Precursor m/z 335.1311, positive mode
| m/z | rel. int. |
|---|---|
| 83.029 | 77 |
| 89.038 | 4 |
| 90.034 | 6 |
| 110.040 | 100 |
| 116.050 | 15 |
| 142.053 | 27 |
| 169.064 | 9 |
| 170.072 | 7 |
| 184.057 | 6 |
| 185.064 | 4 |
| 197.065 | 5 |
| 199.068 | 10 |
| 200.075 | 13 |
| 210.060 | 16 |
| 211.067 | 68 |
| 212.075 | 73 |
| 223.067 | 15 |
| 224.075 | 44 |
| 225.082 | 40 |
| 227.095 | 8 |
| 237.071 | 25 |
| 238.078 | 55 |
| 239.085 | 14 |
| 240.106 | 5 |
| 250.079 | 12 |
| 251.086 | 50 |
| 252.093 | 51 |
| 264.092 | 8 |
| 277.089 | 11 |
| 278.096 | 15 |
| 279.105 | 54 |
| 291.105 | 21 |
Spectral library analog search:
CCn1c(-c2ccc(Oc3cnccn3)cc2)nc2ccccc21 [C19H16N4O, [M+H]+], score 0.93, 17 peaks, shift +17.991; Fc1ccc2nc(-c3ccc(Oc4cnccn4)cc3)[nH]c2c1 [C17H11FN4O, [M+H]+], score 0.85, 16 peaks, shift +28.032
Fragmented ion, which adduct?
[M+H]+
Formulas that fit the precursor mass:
C9H24FN4O4PS (-0.5 ppm), C19H15FN4O (+2.5 ppm), C15H23FO5S (-3.6 ppm), C18H23ClN2S (-9.6 ppm); 68 CHNOPSFCl formulas within 10 ppm
Formula:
C19H15FN4O
Annotate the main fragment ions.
279.105 C16H12FN4+, 212.075 C13H9FN2+, 211.067 C13H8FN2+
Notes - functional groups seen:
benzene ring; imidazole; aryl fluoride
Structure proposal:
CCn1c(-c2ccc(Oc3cnccn3)cc2)nc2ccc(F)cc21
MS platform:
Bruker timsTOF Pro 2
CE:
60 eV
CCS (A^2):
182.1
